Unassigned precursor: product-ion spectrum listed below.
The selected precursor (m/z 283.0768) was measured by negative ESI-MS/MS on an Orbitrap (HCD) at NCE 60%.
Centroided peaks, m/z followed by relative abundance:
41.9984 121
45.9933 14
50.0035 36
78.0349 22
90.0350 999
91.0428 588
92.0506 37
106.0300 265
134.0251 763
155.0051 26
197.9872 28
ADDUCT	[M-H]-
FORMULA	C12H16N2O4S
SMILES	O=C(O)c1ccccc1NS(=O)(=O)N1CCCCC1
NAME	2-[(piperidine-1-sulfonyl)amino]benzoic acid
